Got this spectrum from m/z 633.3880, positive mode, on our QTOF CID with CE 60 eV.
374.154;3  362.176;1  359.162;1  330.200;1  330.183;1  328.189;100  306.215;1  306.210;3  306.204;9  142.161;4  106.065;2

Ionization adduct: [2M+Na]+. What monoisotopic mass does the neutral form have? 305.1991. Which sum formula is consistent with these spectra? C18H27NO3. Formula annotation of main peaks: 328.189 C18H27NNaO3+, 142.161 C9H20N+. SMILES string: COc1ccc(CC(=O)N2CCCC(C(C)(C)C)C2)cc1O.
